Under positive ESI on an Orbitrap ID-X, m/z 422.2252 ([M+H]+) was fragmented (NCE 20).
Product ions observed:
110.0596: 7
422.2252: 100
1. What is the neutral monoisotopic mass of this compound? 421.2177
2. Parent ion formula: C22H30F2N3O3+
3. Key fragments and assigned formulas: 110.0596 C6H8NO+
4. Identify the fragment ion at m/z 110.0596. C6H8NO+
5. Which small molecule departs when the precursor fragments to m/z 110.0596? C16H22F2N2O2
6. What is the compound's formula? C22H29F2N3O3
7. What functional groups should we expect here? amide, lactam, tertiary amine, benzene ring, morpholine, aryl fluoride
8. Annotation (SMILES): O=C1CC(NC(=O)C2(c3ccc(F)cc3F)CCCC2)CN1CCN1CCOCC1
